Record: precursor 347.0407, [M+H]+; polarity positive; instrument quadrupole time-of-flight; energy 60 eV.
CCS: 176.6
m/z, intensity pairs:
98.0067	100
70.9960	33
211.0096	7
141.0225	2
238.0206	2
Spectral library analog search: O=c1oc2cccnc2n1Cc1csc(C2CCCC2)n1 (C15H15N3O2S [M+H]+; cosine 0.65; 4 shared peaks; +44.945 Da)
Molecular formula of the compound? C12H15ClN4O2S2
Report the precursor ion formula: C12H16ClN4O2S2+
Annotation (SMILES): CCNc1ncc(S(=O)(=O)N(C)Cc2cscn2)cc1Cl
